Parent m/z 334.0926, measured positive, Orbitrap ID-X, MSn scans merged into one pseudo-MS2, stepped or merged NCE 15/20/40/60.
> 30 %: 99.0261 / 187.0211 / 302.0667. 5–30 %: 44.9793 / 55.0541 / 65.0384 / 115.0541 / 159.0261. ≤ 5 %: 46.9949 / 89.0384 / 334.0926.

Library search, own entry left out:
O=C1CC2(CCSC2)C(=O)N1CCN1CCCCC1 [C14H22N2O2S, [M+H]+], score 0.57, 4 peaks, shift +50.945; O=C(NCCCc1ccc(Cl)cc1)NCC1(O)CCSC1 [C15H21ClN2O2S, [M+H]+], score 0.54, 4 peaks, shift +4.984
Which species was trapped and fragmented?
[M+H]+
Which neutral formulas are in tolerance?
C12H12ClN9O (0.0 ppm), C17H19NO2S2 (-1.2 ppm), C9H12F5N5O3 (-2.1 ppm), C11H25Cl2N3S2 (-4.1 ppm); 36 CHNOPSFCl formulas within 5 ppm
Molecular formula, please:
C17H19NO2S2
Assigned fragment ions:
302.0667 C16H16NOS2+; 187.0211 C11H7OS+; 159.0261 C10H7S+; 99.0261 C5H7S+; 65.0384 C5H5+; 55.0541 C4H7+; 44.9793 CHS+
Proposed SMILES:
COC1(CNC(=O)c2ccc(-c3ccsc3)cc2)CCSC1
